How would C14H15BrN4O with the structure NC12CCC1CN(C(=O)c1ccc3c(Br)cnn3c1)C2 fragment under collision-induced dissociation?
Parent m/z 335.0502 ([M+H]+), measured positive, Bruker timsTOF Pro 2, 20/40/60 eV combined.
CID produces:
MEDIUM, 5-30% at m/z 167.9448; 318.0238 [C14H13BrN3O+]; 116.0373 [C7H4N2+].
TALL, 30-100% at m/z 222.9504 [C8H4BrN2O+]; 194.9556 [C7H4BrN2+]; 335.0501 [C14H16BrN4O+].
